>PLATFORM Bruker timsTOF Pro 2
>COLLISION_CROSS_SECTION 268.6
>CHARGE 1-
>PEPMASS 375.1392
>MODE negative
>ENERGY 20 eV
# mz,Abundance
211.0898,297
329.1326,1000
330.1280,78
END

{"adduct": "[M+HCOO]-", "formula": "C18H22N2O2S", "neutral_losses": "CH2O2 (formic acid from the adduct) to 329.1326", "smiles": "CCCC(NC(=O)Cc1ccccc1)C(=O)NCc1cccs1"}
